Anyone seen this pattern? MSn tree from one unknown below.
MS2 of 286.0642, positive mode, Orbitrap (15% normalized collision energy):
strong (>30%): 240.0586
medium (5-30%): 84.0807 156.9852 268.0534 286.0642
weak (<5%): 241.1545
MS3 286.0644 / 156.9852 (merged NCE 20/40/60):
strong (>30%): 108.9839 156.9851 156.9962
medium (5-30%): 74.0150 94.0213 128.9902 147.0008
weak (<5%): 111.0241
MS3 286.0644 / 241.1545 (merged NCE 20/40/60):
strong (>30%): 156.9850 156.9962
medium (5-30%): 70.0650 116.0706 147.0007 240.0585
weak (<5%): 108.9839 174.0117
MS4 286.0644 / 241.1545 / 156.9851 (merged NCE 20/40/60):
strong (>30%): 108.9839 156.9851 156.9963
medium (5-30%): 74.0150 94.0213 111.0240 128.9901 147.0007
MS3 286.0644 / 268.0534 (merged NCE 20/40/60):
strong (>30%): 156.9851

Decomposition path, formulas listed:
C13H14ClFNO3+, minus C6H11NO2 gives C7H3ClFO+
C13H14ClFNO3+, minus H2O gives C13H12ClFNO2+
{"adduct": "[M+H]+", "formula": "C13H13ClFNO3", "smiles": "O=C(NC1(C(=O)O)CCCC1)c1cccc(F)c1Cl"}
